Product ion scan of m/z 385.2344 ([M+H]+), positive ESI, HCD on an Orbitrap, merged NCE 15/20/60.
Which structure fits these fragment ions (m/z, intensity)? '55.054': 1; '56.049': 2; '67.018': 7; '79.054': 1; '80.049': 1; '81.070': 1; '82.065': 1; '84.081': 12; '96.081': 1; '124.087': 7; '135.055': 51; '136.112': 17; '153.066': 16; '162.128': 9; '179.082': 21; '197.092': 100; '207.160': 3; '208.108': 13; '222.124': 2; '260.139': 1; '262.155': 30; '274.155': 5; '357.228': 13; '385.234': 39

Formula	C20H28N6O2
Smiles	CC1Cc2c(C(=O)N3CCC(n4nnc5c4CCCC5)CC3)n[nH]c2C(C)O1
